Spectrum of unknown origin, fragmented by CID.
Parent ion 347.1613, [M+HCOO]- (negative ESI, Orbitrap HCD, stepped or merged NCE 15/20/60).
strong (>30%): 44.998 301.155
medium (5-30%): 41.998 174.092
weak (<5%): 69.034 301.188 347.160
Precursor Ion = C18H23N2O5-
Diagnostic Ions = 41.998 = cyanate
Formula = C17H22N2O3
Groups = amide; alcohol; benzene ring; piperidine
Smiles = NC(=O)C1(O)CCN(C(=O)C2(Cc3ccccc3)CC2)CC1
